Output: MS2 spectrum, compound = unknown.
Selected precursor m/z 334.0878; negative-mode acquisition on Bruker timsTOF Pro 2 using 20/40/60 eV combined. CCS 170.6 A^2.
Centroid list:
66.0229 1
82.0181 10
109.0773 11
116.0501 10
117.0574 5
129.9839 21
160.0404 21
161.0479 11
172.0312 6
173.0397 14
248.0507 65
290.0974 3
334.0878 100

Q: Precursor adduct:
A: [M-H]-
Q: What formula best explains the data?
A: C15H17N3O4S
Q: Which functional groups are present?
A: carboxylic acid; aniline nitrogen; sulfonamide; benzene ring; imidazole
Q: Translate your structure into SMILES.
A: CC(C)n1cnc(S(=O)(=O)N2CCc3c(C(=O)O)cccc32)c1
